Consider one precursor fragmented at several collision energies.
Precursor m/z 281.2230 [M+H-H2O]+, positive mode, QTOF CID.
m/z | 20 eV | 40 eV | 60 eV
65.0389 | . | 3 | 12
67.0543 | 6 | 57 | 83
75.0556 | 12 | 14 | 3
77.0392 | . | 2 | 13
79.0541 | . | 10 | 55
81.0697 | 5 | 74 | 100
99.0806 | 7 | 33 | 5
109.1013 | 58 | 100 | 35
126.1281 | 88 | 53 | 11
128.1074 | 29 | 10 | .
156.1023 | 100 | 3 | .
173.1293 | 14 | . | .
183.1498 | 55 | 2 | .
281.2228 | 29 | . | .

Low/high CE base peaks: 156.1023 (C8H14NO2+) / 81.0697 (C6H9+).
Fragmentation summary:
183.1498 C10H19N2O+, 173.1293 C8H17N2O2+, 156.1023 C8H14NO2+, 128.1074 C7H14NO+, 126.1281 C8H16N+, 109.1013 C8H13+, 99.0806 C6H11O+, 81.0697 C6H9+
What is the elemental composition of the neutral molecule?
C16H30N2O3
Structure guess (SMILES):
C1CCCCC(O)(CNC(=O)CNC(=O)CCC(C)C)C1
